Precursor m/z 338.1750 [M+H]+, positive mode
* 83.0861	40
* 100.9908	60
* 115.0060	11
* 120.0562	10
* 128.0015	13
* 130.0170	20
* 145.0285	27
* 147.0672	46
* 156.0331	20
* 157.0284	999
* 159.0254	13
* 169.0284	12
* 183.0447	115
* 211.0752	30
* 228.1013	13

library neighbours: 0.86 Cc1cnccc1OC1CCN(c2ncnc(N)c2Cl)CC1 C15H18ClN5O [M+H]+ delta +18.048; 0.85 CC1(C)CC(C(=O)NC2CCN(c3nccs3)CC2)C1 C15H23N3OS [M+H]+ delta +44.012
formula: C16H24ClN5O
precursor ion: C16H25ClN5O+
fragments: 183.0447 C7H8ClN4+; 157.0284 C5H6ClN4+; 147.0672 C7H7N4+
smiles: Nc1ncnc(N2CCC(NC(=O)CC3CCCC3)CC2)c1Cl
instrument: Bruker timsTOF Pro 2
collision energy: 60 eV
ccs: 181.3
